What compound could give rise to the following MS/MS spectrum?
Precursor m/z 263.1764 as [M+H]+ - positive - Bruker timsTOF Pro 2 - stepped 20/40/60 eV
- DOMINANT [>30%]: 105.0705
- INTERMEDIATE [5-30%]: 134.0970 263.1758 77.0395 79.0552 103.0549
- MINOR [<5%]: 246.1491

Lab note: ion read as [M+H]+, so M = 263.1764 - 1.0073 = 262.1691 Da.
Within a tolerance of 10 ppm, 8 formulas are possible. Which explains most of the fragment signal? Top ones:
C12H23FN2O3 -0.6 ppm, 16%
C8H22N8S +1.2 ppm, 8%
C15H22N2O2 +3.8 ppm, 100%
C8H19FN8O +9.7 ppm, 30%
Of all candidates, C15H22N2O2 explains the product ions best (+3.8 ppm, RDBE 6).
Diagnostic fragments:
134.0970 C9H12N+, loss of C6H11NO2
105.0705 C8H9+, loss of C7H14N2O2
103.0549 C8H7+, loss of C7H16N2O2
79.0552 C6H7+, loss of C9H16N2O2
77.0395 C6H5+, loss of C9H18N2O2; phenyl
Suggested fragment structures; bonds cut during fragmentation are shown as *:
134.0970 *CNCc1ccccc1C
105.0705 *Cc1ccccc1C
103.0549 *Cc1ccccc1C
79.0552 *c1ccccc1*
Hence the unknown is Cc1ccccc1CNCC1(C(N)=O)CCOCC1, corresponding to C15H22N2O2.
